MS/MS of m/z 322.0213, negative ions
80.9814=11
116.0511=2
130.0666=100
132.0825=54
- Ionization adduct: [M-H]-
- Molecular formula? C14H13NO4S2
- Can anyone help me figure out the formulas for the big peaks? 132.0825 C9H10N-; 130.0666 C9H8N-; 80.9814 C4HS-
- Give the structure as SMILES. CC1CN(S(=O)(=O)c2cc(C(=O)O)cs2)c2ccccc21
- Instrument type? Bruker timsTOF Pro 2
- Which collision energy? 60 eV
- CCS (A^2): 172.2
